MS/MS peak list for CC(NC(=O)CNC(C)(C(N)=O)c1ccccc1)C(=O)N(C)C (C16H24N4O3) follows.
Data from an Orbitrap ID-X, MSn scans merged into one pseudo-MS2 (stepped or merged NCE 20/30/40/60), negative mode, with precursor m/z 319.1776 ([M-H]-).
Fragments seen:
strong (>30%): 41.9982 148.0764 276.1716
medium (5-30%): 110.0247 112.0403 125.0357 130.0662 170.0932 231.1137 319.1781
weak (<5%): 66.0349 203.1185
